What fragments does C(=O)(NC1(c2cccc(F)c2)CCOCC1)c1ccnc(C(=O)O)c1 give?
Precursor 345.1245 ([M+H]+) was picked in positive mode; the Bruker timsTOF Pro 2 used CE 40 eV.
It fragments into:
M [5–30 %] | 78.035,109.046 [C7H6F+],149.077 [C10H10F+],161.077 [C11H10F+],179.087 [C11H12FO+],228.083
S [> 30 %] | 121.040 [C6H5N2O+],149.035
